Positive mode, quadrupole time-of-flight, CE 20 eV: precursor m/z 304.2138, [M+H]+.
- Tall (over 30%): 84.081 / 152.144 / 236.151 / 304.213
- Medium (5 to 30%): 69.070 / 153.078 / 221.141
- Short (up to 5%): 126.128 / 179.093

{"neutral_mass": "303.2059", "precursor_ion": "C16H26N5O+", "fragments": "236.151 C11H18N5O+; 221.141 C11H17N4O+; 153.078 C6H9N4O+; 84.081 C5H10N+; 69.070 C5H9+", "diagnostic_ions": "84.081 = tetrahydropyridinium (piperidine type)", "formula": "C16H25N5O", "rdbe": "7", "groups": "amide; secondary amine; piperidine", "smiles": "CC(C1CC1)N(C(=O)c1ncn(C2CCCNC2)n1)C1CC1"}
